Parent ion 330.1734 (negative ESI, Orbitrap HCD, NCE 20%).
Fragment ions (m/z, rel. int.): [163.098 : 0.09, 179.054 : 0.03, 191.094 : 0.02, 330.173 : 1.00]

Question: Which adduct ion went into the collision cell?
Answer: [M-H]-
Question: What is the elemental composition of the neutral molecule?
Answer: C17H22FN5O
Question: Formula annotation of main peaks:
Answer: 163.098 C8H11N4-
Question: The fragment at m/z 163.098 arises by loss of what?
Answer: C9H10FNO
Question: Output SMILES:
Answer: c1(C2CCN(CC(=O)NCc3ccc(C)c(F)c3)C2)n[nH]c(C)n1
